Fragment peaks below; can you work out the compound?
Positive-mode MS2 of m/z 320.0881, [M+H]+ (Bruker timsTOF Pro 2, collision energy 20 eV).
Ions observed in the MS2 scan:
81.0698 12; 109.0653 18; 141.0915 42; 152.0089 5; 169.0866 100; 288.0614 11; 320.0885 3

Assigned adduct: [M+H]+. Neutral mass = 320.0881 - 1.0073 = 319.0808 Da.
Formula: C12H15F2N3O3S, +1.9 ppm, RDBE 6 (one of 66 candidates at 10 ppm).
Key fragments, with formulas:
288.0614 C11H12F2N3O2S+, loss of methanol (CH4O)
169.0866 C9H13O3+, loss of C3H3F2N3S
152.0089 C3H4F2N3S+, loss of C9H12O3
141.0915 C8H13O2+, loss of C4H3F2N3OS
109.0653 C7H9O+, loss of C5H7F2N3O2S
81.0698 C6H9+, loss of C6H7F2N3O3S
Portions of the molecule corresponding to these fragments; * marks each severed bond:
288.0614 *C(=O)C1CCCC(C(=O)Nc2nnc(C(F)F)s2)C1
169.0866 *C(=O)C1CCCC(C(=O)OC)C1
152.0089 *Nc1nnc(C(F)F)s1
141.0915 *C1CCCC(C(=O)OC)C1
Assigned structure COC(=O)C1CCCC(C(=O)Nc2nnc(C(F)F)s2)C1; molecular formula C12H15F2N3O3S.
